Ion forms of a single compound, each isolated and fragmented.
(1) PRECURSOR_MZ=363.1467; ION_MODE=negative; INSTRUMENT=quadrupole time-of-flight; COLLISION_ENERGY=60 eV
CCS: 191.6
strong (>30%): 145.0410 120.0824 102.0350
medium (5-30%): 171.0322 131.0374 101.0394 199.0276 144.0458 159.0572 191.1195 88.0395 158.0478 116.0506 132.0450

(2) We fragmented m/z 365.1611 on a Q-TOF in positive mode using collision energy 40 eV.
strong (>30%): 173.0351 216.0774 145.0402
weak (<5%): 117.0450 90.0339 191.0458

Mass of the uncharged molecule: 364.1540 from 363.1467 as [M-H]-, 364.1538 from 365.1611 as [M+H]+.
What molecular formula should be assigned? C20H20N4O3
Which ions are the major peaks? from the [M-H]- precursor, 145.0410 C8H5N2O-, 144.0458 C9H6NO-, 120.0824 C8H10N-, 102.0350 C7H4N-, 101.0394 C8H5-
Report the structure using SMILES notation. Cc1ccc(C)c(NC(=O)CN(C)C(=O)c2n[nH]c(=O)c3ccccc23)c1
Name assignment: N-(2,5-dimethylphenyl)-2-[N-methyl-1-(4-oxo-3,4-dihydrophthalazin-1-yl)formamido]acetamide
